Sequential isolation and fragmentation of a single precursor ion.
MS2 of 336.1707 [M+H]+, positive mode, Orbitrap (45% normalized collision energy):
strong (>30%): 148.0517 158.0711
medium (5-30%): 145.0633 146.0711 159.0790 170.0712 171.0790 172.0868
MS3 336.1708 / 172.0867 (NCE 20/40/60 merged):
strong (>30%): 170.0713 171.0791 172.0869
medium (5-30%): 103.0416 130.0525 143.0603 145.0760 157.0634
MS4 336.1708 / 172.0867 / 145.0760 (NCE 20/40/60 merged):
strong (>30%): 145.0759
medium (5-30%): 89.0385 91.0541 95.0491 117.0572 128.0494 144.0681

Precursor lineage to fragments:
C20H22N3O2+, minus C10H12O2 gives C10H10N3+, minus CHN gives C9H9N2+
Formula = C20H21N3O2
Smiles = COc1cccc(C2CCN(c3ncnc4ccccc34)C2)c1OC
